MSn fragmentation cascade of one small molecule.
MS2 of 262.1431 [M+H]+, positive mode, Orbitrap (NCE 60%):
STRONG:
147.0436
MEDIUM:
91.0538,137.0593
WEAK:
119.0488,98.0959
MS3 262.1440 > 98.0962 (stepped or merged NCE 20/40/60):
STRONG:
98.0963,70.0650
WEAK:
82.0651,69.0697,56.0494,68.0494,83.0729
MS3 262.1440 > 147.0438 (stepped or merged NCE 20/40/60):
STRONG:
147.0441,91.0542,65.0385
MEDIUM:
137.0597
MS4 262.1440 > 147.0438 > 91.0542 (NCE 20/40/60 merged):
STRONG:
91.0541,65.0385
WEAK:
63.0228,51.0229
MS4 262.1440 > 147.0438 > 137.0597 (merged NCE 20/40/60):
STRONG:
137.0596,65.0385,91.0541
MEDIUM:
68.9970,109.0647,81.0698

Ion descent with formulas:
C15H20NO3+ -(C9H8O3)-> C6H12N+
C15H20NO3+ -(C6H13NO)-> C9H7O2+ -(C2O2)-> C7H7+
State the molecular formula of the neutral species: C15H19NO3. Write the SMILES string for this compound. CC1(O)CCCN(C(=O)c2ccc3c(c2)CCO3)C1.
